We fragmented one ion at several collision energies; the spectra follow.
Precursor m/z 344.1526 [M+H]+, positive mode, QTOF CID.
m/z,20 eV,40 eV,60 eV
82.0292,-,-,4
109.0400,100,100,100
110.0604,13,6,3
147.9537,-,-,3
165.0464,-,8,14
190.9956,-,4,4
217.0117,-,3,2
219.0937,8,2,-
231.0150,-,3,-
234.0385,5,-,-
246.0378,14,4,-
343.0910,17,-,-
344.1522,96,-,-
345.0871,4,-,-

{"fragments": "165.0464 C8H6FN2O+; 110.0604 C6H8NO+; 109.0400 C5H5N2O+", "formula": "C17H18FN5O2", "name": "N-[1-(4-fluoro-1,3-benzoxazol-2-yl)piperidin-4-yl]-1-methyl-1H-pyrazole-4-carboxamide", "smiles": "Cn1cc(C(=O)NC2CCN(c3nc4c(F)cccc4o3)CC2)cn1"}
